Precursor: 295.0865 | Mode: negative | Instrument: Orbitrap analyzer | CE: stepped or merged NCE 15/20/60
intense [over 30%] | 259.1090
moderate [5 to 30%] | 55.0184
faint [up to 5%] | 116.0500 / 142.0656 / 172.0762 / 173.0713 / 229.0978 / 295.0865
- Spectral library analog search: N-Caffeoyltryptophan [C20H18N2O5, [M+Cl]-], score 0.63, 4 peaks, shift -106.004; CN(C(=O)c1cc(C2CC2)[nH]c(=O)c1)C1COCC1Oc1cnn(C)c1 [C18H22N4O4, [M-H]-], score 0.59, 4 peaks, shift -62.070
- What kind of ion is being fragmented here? [M+Cl]-
- Candidate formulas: C7H16N8OS (+1.2 ppm), C6H18ClFN6O2 (+2.8 ppm), C13H21ClO3 (-3.2 ppm), C14H16N2O3 (+3.9 ppm); 9 CHNOPSFCl formulas within 5 ppm
- What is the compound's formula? C14H16N2O3
- Assign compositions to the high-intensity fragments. 259.1090 C14H15N2O3-, 173.0713 C10H9N2O-, 55.0184 C3H3O-
- Precursor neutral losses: ClH (hydrogen chloride) to 259.1090
- Anyone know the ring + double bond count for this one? 8
- Groups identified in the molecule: amide; lactam; benzene ring
- Compound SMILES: c1(NC(=O)C2(C)COC2)cccc2c1CN(C)C2=O
- Name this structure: 3-methyl-N-(2-methyl-1-oxo-2,3-dihydro-1H-isoindol-4-yl)oxetane-3-carboxamide
